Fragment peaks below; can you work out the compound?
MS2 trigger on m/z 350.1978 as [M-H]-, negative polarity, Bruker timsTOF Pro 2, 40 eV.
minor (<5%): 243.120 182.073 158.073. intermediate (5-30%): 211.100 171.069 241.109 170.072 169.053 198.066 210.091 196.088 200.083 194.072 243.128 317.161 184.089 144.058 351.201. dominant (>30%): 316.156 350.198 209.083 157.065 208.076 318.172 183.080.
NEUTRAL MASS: 351.2059
FRAGMENTS: 318.172 C19H20N5-, 316.156 C19H18N5-, 241.109 C13H13N4O-, 211.100 C12H11N4-, 209.083 C12H9N4-, 171.069 C9H7N4-, 170.072 C10H8N3-, 169.053 C9H5N4-
NEUTRAL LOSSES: CH4O (methanol) to 318.172
FORMULA: C20H25N5O
GROUPS: methoxy; tertiary amine; pyridine; pyrrolidine; imidazole
NAME: 3-{2-[(2S,4R)-1-[(1-ethyl-1H-pyrrol-2-yl)methyl]-4-methoxypyrrolidin-2-yl]-1H-imidazol-4-yl}pyridine
SMILES: CCn1cccc1CN1CC(OC)CC1c1nc(-c2cccnc2)c[nH]1
